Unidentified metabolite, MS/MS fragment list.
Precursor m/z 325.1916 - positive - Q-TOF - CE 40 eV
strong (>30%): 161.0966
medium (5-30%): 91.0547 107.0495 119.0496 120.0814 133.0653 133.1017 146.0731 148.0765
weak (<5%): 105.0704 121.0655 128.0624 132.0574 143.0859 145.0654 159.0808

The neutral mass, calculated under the [M+H]+ assumption, is 325.1916 - 1.0073 = 324.1843 Da.
We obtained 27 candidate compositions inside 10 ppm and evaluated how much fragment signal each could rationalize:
C20H24N2O2 +1.7 ppm, 100%
C17H25FN2O3 -1.8 ppm, 100%
C18H29O3P -3.4 ppm, 85%
C13H21FN8O +6.4 ppm, 100%
C17H28N2O2S -8.7 ppm, 100%
Tie-break: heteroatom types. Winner C20H24N2O2 (+1.7 ppm, RDBE 10); runner-up C17H25FN2O3 needs more element kinds.
With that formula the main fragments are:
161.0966 C11H13O+, loss of C9H12N2O
148.0765 C9H10NO+, loss of C11H15NO
133.0653 C9H9O+, loss of C11H16N2O
120.0814 C8H10N+, loss of C12H15NO2
119.0496 C8H7O+, loss of C12H18N2O
107.0495 C7H7O+, loss of C13H18N2O
91.0547 C7H7+, loss of C13H18N2O2; benzyl/tropylium
Assign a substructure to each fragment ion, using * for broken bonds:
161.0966 *C1CC(C)(C)Oc2ccccc21
148.0765 *C(=O)CCCc1ccccn1
133.0653 *c1ccccc1OC(*)(C)C
120.0814 *CCCc1ccccn1
Formula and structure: C20H24N2O2; CC1(C)CC(NC(=O)CCCc2ccccn2)c2ccccc2O1
